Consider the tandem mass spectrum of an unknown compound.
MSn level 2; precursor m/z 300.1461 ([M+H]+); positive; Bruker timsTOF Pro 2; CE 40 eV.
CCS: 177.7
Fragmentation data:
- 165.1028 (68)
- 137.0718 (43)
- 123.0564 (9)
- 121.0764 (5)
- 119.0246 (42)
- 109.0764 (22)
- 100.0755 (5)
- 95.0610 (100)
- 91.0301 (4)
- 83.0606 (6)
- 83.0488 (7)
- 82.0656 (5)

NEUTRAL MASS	299.1382
PRECURSOR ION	C15H18N5O2+
FRAGMENTS	165.1028 C9H13N2O+, 137.0718 C7H9N2O+, 95.0610 C5H7N2+
FORMULA	C15H17N5O2
RDBE	10
GROUPS	amide, nitrile, pyrazole
SMILES	Cn1cc(C2OCCCC2NC(=O)c2c[nH]c(C#N)c2)cn1
